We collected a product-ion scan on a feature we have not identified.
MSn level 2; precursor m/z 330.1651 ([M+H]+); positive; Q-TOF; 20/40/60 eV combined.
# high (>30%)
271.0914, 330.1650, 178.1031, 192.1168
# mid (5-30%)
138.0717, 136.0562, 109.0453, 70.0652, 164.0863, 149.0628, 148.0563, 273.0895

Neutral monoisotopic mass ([M+H]+): 330.1651 - 1.0073 = 329.1578 Da
The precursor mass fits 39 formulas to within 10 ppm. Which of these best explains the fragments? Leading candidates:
C23H20FN -0.5 ppm, 97%
C13H18F3N7 +0.7 ppm, 97%
C15H24FN3O2S +1.5 ppm, 97%
NOTE: C15H24FN3O2S and C23H20FN tie on coverage -> reporting C15H24FN3O2S (+1.5 ppm, RDBE 5)
Main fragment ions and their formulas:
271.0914 C12H16FN2O2S+, loss of C3H9N
192.1168 C7H18N3OS+, loss of C8H7FO
178.1031 C11H13FN+, loss of C4H12N2O2S
138.0717 C8H9FN+, loss of C7H16N2O2S
136.0562 C8H7FN+, loss of C7H18N2O2S
109.0453 C7H6F+, loss of C8H19N3O2S; fluorobenzyl
70.0652 C4H8N+, loss of C11H17FN2O2S
Compound: Cc1cc(F)ccc1N1CCCC(NS(=O)(=O)NC(C)C)C1; Formula: C15H24FN3O2S
